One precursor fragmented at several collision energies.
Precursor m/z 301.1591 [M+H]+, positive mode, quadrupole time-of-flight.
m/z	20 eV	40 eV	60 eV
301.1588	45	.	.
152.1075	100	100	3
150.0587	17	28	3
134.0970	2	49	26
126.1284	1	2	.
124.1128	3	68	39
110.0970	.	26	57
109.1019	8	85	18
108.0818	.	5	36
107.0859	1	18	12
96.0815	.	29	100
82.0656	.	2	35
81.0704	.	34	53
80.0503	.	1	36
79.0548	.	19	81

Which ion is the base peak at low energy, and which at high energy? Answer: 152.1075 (C9H14NO+) and 96.0815 (C6H10N+), respectively.
Assigned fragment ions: 152.1075 C9H14NO+; 150.0587 C5H12NO2S+; 134.0970 C9H12N+; 124.1128 C8H14N+; 110.0970 C7H12N+; 109.1019 C8H13+; 108.0818 C7H10N+; 107.0859 C8H11+. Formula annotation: C14H24N2O3S. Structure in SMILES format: O=S1(=O)CCCC1CNC(=O)N1CCCC1C1CCC1.
